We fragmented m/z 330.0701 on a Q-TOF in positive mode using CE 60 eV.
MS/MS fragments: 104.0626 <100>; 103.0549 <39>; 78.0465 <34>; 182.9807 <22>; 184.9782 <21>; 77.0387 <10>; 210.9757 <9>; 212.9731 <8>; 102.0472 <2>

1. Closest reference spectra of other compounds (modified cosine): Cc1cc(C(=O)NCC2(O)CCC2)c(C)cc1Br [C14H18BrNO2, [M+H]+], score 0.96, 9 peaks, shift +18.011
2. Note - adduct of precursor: [M+H]+
3. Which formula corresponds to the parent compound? C14H20BrNO3
4. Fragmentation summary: 182.9807 C8H8Br+, 104.0626 C8H8+, 103.0549 C8H7+
5. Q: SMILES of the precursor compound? COCC(O)CN(C)C(=O)c1cc(C)cc(C)c1Br
